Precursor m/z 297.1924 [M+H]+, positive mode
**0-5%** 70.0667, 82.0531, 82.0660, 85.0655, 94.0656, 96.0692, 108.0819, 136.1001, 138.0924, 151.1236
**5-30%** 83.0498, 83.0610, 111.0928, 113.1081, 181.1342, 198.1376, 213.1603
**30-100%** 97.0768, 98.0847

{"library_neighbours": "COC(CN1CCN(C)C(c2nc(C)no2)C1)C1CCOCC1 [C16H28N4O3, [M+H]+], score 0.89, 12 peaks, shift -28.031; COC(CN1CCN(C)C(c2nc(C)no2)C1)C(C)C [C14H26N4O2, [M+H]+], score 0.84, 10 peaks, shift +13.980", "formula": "C14H24N4O3", "smiles": "COC1(CN2CCN(C)C(c3nc(C)no3)C2)CCOC1", "name": "4-[(3-methoxyoxolan-3-yl)methyl]-1-methyl-2-(3-methyl-1,2,4-oxadiazol-5-yl)piperazine", "instrument": "Bruker timsTOF Pro 2", "collision_energy": "40 eV", "ccs": "163.5"}
